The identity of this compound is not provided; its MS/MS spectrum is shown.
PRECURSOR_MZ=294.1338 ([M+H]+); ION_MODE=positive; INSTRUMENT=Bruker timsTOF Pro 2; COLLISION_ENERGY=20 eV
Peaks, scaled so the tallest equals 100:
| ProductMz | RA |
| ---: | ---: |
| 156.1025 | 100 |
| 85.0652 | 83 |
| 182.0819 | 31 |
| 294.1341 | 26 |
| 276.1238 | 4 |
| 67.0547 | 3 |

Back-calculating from [M+H]+, 294.1338 - 1.0073 yields a neutral mass of 293.1265 Da.
23 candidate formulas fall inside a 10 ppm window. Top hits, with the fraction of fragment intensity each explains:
C15H19NO5 +0.7 ppm, 100%
C8H19N7O3S -1.7 ppm, 100%
C9H20N5O4P +4.2 ppm, 100%
C8H16FN7O4 +5.9 ppm, 100%
Fragment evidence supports C15H19NO5 and C8H19N7O3S equally; accepted formula C15H19NO5 at +0.7 ppm with RDBE 7.
Can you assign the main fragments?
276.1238 C15H18NO4+, loss of water (H2O)
182.0819 C9H12NO3+, loss of C6H8O2
156.1025 C8H14NO2+, loss of C7H6O3
85.0652 C5H9O+, loss of C10H11NO4
67.0547 C5H7+, loss of C10H13NO5
Fragment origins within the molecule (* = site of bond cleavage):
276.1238 *C(=O)c1ccc(OCCNC(=O)C2CCCCO2)cc1
182.0819 *NCCOc1ccc(C(=O)O)cc1
156.1025 *CCNC(=O)C1CCCCO1
85.0652 *C1CCCCO1
The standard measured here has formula C15H19NO5 and structure c1cc(C(=O)O)ccc1OCCNC(=O)C1CCCCO1.
